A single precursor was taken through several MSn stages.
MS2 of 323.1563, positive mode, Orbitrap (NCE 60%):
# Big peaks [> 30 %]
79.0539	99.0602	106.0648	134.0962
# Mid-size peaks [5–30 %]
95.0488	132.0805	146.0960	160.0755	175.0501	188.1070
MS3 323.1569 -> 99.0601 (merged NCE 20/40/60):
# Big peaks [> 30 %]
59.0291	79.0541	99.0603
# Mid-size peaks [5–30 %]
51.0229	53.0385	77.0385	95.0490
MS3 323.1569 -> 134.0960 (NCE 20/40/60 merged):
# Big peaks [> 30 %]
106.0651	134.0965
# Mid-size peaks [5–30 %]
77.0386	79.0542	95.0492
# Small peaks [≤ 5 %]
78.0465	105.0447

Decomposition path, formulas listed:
C17H21F2N2O2+ -(C11H13FN2O2)-> C6H8F+
C17H21F2N2O2+ -(C8H9F2NO2)-> C9H12N+
1. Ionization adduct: [M+H]+
2. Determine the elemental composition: C17H20F2N2O2
3. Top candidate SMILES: NC(=O)c1cccc2c1CCCN2C(=O)C1CCC(F)(F)CC1
